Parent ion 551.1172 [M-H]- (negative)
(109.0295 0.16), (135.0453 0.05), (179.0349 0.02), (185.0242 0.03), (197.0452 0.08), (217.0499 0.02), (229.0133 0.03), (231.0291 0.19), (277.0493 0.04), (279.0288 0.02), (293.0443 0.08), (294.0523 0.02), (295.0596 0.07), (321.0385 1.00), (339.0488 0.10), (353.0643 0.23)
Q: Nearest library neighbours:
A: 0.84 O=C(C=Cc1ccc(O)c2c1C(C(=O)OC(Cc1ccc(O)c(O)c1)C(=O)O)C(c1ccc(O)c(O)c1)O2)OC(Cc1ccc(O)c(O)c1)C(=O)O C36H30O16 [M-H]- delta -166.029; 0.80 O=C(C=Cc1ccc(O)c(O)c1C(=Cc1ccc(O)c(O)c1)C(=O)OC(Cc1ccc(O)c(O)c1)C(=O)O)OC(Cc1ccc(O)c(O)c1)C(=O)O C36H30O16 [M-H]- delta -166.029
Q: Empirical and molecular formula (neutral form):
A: C28H24O12
Q: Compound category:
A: Phenylpropanoids and polyketides > 2-arylbenzofuran flavonoids
Q: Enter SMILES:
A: COC(=O)C1c2c(C=CC(=O)OC(Cc3ccc(O)c(O)c3)C(=O)O)ccc(O)c2OC1c1ccc(O)c(O)c1
Q: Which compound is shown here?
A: Monomethyl lithospermate
Q: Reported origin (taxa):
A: Salvia miltiorrhiza, Lithospermum erythrorhizon
Q: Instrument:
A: Orbitrap ID-X
Q: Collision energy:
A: NCE 30%
